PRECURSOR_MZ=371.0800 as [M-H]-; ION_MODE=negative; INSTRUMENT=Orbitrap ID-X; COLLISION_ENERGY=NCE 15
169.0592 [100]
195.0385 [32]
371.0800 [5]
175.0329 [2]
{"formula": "C15H15F3N4O2S", "smiles": "CC(NC(=O)Nc1csnc1-c1ccccc1)C(=O)NCC(F)(F)F"}
